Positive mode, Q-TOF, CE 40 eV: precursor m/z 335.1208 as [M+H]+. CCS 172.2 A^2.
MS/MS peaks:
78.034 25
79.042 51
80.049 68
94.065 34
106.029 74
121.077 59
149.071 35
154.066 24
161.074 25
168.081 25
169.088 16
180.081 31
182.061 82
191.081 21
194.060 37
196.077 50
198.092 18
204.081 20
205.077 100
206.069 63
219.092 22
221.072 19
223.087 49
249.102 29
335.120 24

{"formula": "C17H16F2N2O3", "smiles": "O=C(c1ccncc1)N1CCOC(c2cccc(OC(F)F)c2)C1", "name": "2-[3-(difluoromethoxy)phenyl]-4-(pyridine-4-carbonyl)morpholine"}
